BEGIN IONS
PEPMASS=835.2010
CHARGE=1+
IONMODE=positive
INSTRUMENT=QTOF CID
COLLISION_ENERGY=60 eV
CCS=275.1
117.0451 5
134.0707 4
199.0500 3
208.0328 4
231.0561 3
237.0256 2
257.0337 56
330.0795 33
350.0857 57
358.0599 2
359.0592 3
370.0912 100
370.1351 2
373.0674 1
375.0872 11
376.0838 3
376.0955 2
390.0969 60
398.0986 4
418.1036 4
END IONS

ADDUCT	[2M+H]+
NEUTRAL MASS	417.0961
FORMULA	C18H11F4N7O
GROUPS	amide, benzene ring, pyrazole, trifluoromethyl, aryl fluoride
NAME	1-(4-fluorophenyl)-N-[3-(1H-1,2,3,4-tetrazol-5-yl)phenyl]-5-(trifluoromethyl)-1H-pyrazole-4-carboxamide
SMILES	O=C(Nc1cccc(-c2nnn[nH]2)c1)c1cnn(-c2ccc(F)cc2)c1C(F)(F)F
